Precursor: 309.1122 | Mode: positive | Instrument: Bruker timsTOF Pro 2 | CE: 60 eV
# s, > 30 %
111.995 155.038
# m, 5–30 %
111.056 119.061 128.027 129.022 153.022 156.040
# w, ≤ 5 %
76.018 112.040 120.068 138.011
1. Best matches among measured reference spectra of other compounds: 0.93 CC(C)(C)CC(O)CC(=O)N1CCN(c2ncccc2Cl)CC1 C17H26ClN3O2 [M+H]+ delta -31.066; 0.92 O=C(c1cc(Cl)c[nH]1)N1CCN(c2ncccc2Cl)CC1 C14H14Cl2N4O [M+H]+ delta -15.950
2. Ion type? [M+H]+
3. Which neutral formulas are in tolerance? C9H20ClF3N4S (0.0 ppm), C11H17F5O4 (+0.7 ppm), C14H17ClN4O2 (+3.0 ppm), C20H12N4 (-4.1 ppm); 52 CHNOPSFCl formulas within 10 ppm
4. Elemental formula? C14H17ClN4O2
5. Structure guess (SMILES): N1CCC(C(=O)N2CCN(c3ccc(Cl)cn3)CC2)C1=O
6. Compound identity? 3-[4-(5-chloropyridin-2-yl)piperazine-1-carbonyl]pyrrolidin-2-one
